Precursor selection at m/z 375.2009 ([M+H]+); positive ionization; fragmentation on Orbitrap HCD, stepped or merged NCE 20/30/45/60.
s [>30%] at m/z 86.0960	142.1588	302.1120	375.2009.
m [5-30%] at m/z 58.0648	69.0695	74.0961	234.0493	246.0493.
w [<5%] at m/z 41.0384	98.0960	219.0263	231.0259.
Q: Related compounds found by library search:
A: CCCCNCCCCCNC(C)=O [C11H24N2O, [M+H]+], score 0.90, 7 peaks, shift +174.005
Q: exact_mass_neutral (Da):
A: 374.1940
Q: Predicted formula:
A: C20H27FN4S
Q: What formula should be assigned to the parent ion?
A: C20H28FN4S+
Q: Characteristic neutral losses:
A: C4H11N (diethylamine) to 302.1120
Q: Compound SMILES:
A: CCN(CC)CCCC(C)Nc1c(C#N)c(SC)nc2ccc(F)cc12
